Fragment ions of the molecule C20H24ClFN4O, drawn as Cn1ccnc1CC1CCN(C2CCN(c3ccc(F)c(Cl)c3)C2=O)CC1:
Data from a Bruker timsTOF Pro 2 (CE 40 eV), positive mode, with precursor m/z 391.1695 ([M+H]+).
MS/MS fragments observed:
SHORT (<5%): 96.0691 [C5H8N2+] 109.0771 95.0614 218.1659 110.0973 [C7H12N+] 135.0926 | MEDIUM (5-30%): 293.0861 [C15H15ClFN2O+] 206.1661 | TALL (>30%): 163.1239 391.1703 [C20H25ClFN4O+]
